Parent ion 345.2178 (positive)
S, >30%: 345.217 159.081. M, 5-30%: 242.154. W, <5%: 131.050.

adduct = [M+H]+
formula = C20H28N2O3
fragments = 242.154 C16H20NO+; 159.081 C11H11O+; 131.050 C9H7O+
rdbe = 8
smiles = CCOC(=O)N(C)C1CCN(C(=O)c2ccc(C3CCC3)cc2)CC1
name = ethyl N-[1-(4-cyclobutylbenzoyl)piperidin-4-yl]-N-methylcarbamate
instrument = Bruker timsTOF Pro 2
collision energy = 20 eV
ccs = 192.8
